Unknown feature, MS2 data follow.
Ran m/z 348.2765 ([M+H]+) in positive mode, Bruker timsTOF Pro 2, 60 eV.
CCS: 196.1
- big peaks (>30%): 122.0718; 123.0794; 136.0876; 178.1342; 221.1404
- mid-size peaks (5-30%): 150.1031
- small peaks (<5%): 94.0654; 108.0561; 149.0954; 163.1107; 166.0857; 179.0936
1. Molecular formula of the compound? C19H33N5O
2. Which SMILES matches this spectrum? CC1CCCC(NC(=O)NCCCc2nnc3n2CCCCC3)CC1
